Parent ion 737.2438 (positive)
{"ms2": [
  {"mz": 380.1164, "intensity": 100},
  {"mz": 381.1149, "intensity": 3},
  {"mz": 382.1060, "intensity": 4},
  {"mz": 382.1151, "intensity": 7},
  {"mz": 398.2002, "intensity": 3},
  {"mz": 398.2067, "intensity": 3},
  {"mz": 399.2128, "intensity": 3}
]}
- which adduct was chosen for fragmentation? [2M+Na]+
- Anyone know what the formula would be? C17H19N5O2S
- Which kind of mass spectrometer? Bruker timsTOF Pro 2
- Energy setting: 40 eV
- Collision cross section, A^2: 258.8
